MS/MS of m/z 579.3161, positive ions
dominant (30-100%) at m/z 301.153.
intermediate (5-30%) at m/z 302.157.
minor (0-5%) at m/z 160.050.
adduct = [2M+Na]+
formula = C15H22N2O3
instrument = Bruker timsTOF Pro 2
collision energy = 20/40/60 eV combined
ccs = 242.1
